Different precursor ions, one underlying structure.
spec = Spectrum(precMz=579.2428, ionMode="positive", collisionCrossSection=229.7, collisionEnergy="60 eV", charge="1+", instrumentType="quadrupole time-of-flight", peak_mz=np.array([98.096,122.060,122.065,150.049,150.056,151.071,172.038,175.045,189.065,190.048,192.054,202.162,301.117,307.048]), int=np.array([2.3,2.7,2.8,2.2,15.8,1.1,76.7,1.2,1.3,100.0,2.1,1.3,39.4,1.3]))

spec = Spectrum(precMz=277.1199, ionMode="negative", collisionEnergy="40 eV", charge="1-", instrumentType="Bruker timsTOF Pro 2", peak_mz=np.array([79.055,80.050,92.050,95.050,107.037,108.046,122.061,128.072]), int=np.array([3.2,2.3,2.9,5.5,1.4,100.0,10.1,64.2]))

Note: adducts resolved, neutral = 278.1268 from 579.2428 as [2M+Na]+, 278.1272 from 277.1199 as [M-H]-.
{"formula": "C14H18N2O4", "fragments": "from the [2M+Na]+ precursor, 172.038 C8H7NNaO2+; 150.056 C8H8NO2+", "smiles": "Cc1ccn(CC(=O)NC(CC2CC2)C(=O)O)c(=O)c1"}
